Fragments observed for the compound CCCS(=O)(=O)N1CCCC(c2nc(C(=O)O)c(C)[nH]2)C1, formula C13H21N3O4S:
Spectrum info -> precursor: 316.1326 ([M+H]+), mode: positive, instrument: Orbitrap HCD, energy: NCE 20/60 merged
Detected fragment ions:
M/Z	Int.
316.133	100
134.083	30
163.110	18
133.076	18
135.055	11
181.097	10
135.091	9
220.038	8
108.068	8
109.076	7
143.054	6
163.086	6
190.097	6
142.046	6
121.076	5
132.068	5
153.066	4
208.108	4
70.065	4
